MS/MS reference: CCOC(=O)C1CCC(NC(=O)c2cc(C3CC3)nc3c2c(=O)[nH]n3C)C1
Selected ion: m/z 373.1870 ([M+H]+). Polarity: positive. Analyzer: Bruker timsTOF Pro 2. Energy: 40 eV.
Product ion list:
strong (>30%): 215.094 [C11H11N4O+]
medium (5-30%): 216.086 188.082 [C10H10N3O+]
weak (<5%): 327.146 [C17H19N4O3+] 233.104 [C11H13N4O2+] 187.099 [C10H11N4+] 172.075
